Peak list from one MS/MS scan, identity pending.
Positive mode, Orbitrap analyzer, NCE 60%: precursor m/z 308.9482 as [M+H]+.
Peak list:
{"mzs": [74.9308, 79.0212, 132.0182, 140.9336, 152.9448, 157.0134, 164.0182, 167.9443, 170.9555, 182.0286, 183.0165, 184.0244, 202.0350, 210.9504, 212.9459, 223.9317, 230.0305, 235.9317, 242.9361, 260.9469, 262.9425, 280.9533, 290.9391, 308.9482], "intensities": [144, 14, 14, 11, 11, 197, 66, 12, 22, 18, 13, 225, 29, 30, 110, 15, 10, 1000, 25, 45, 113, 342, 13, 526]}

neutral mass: 307.9408
fragments: 280.9533 C8H5BrF3N2O+, 262.9425 C8H3BrF3N2+, 184.0244 C8H3F3N2+
formula: C9H4BrF3N2O2
rdbe: 7
smiles: O=C(O)c1cn2cc(Br)cc(C(F)(F)F)c2n1
